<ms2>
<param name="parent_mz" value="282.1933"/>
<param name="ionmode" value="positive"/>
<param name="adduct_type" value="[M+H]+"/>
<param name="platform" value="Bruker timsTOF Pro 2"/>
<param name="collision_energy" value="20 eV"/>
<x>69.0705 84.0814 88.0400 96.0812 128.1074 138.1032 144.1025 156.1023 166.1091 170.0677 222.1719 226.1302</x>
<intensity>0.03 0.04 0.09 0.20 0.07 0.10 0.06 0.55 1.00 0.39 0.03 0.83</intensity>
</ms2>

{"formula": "C13H23N5O2", "fragments": "226.1302 C9H16N5O2+; 166.1091 C7H12N5+; 156.1023 C8H14NO2+", "neutral_losses": "C4H8 (butene) to 226.1302", "smiles": "C=CC(C)C(NCc1nnnn1C(C)(C)C)C(=O)OC"}
